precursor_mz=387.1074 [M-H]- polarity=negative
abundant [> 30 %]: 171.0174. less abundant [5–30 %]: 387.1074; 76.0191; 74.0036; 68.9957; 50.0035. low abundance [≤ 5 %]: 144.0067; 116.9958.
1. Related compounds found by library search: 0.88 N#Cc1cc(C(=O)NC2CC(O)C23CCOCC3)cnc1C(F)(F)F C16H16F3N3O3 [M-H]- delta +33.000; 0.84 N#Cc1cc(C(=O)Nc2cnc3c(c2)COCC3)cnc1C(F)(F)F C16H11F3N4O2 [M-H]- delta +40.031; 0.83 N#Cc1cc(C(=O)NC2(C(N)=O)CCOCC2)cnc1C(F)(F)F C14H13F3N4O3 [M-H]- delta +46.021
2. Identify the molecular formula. C19H15F3N4O2
3. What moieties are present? amide; lactam; nitrile; benzene ring; pyridine; trifluoromethyl
4. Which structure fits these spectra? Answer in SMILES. N#Cc1cc(C(=O)Nc2cccc(CN3CCCC3=O)c2)cnc1C(F)(F)F
5. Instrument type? Orbitrap ID-X, MSn scans merged into one pseudo-MS2
6. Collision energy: merged NCE 20/30/40/60
